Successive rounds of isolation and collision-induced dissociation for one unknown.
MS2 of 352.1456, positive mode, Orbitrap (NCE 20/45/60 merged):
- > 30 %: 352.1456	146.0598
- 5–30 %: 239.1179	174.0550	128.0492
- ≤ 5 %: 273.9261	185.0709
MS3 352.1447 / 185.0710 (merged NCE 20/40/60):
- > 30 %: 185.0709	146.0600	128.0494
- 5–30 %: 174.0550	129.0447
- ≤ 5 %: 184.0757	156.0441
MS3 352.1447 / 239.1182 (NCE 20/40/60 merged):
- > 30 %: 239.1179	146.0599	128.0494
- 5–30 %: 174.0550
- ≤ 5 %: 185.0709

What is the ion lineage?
C20H19FN3O2+, minus C9H10FNO gives C11H9N2O+
C20H19FN3O2+, minus C5H4FNO gives C15H15N2O+
Which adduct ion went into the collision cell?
[M+H]+
Give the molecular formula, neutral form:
C20H18FN3O2
Canonical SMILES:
O=C(c1ccc2ccccc2n1)N1CCC(COc2ccc(F)cn2)C1
